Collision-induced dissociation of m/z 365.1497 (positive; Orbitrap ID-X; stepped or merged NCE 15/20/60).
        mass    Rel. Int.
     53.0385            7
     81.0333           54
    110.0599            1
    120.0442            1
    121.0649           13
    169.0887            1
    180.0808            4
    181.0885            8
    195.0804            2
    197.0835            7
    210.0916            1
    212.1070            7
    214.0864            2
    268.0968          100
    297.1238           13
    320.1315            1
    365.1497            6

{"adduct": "[M+H]+", "formula": "C21H20N2O4", "diagnostic_ions": "121.0649 = methoxybenzyl", "rdbe": "13", "groups": "amide; methoxy; benzene ring; furan", "smiles": "COc1ccc(CC(=O)Nc2cccc(C(=O)NCc3ccco3)c2)cc1", "name": "N-(2-furylmethyl)-3-{[(4-methoxyphenyl)acetyl]amino}benzamide"}
